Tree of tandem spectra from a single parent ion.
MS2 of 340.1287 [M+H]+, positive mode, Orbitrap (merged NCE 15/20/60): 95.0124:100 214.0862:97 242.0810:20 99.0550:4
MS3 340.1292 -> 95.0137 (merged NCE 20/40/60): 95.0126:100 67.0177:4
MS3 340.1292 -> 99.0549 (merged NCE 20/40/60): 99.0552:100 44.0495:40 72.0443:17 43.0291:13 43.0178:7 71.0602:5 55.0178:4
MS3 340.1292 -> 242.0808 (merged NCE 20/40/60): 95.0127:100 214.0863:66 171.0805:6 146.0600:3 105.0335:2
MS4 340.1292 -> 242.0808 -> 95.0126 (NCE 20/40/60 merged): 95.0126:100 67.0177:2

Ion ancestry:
C18H18N3O4+ -(C13H15N3O2)-> C5H3O2+
C18H18N3O4+ -(C14H11NO3)-> C4H7N2O+
C18H18N3O4+ -(C4H6N2O)-> C14H12NO3+ -(C9H9NO)-> C5H3O2+
Q: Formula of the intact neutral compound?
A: C18H17N3O4
Q: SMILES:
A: Cc1cc(NC(=O)C(Cc2ccccc2)NC(=O)c2ccco2)no1
